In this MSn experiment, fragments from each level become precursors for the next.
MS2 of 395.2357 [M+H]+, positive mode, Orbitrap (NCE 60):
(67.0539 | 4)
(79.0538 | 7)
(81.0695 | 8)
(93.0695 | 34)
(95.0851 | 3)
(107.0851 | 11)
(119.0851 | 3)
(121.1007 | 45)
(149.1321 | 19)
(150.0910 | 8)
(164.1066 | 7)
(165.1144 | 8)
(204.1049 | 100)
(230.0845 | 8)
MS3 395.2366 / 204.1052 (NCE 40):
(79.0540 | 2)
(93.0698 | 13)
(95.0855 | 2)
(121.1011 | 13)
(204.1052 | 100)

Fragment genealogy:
C21H35N2O3S+, minus C12H17NO gives C9H18NO2S+
formula: C21H34N2O3S
smiles: O=C(NCC12CC3CC(CC(C3)C1)C2)N1CCC2(CC1)CCS(=O)(=O)CC2
